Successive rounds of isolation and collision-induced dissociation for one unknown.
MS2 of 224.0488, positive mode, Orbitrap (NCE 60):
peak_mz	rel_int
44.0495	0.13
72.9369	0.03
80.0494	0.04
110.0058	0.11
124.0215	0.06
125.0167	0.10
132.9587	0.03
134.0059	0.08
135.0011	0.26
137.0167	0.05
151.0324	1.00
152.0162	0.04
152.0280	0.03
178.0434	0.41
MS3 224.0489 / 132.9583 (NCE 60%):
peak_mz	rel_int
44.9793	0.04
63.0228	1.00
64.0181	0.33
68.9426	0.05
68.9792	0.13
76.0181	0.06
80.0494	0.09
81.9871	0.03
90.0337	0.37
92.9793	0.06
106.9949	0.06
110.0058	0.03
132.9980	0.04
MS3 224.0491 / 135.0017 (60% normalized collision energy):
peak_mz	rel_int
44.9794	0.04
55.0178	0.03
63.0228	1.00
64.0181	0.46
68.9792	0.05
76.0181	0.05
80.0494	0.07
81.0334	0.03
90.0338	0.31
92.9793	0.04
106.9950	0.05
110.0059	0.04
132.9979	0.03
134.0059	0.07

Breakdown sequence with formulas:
C9H10N3O2S+, minus C3H7NO2 gives C6H3N2S+
- Determine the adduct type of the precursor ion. [M+H]+
- Formula: C9H9N3O2S
- Output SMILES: CC(Nc1ncnc2sccc12)C(=O)O
